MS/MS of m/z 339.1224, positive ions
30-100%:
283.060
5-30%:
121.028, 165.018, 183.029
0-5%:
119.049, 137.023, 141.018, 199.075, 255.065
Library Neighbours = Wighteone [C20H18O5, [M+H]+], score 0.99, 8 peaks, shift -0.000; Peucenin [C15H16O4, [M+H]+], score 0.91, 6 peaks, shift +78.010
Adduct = [M+H]+
Neutral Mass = 338.1154
Formula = C20H18O5
Fragments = 283.060 C16H11O5+, 255.065 C15H11O4+
Class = Phenylpropanoids and polyketides / Isoflavonoids
Np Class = Shikimates and Phenylpropanoids; Isoflavonoids
Smiles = CC1(C)CCc2c(cc3occ(-c4ccc(O)cc4)c(=O)c3c2O)O1
Name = Dihydroalpinumisoflavone
Instrument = Orbitrap ID-X
Collision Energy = NCE 60%
